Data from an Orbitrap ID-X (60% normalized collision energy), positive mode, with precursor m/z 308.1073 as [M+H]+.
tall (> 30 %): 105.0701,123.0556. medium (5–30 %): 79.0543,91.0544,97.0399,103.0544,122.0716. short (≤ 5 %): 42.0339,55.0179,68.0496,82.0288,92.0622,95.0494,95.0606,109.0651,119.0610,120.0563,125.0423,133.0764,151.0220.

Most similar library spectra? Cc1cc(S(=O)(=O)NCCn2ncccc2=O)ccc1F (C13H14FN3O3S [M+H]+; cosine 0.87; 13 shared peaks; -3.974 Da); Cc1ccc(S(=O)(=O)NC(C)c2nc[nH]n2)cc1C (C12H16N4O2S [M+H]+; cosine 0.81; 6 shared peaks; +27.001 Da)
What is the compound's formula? C14H17N3O3S
Any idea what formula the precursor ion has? C14H18N3O3S+
For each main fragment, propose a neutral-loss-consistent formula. 125.0423 C7H9S+, 123.0556 C6H7N2O+, 122.0716 C6H8N3+, 105.0701 C8H9+, 103.0544 C8H7+, 97.0399 C4H5N2O+, 95.0606 C5H7N2+, 91.0544 C7H7+
Translate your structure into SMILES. Cc1ccc(C)c(S(=O)(=O)NCCn2ncccc2=O)c1
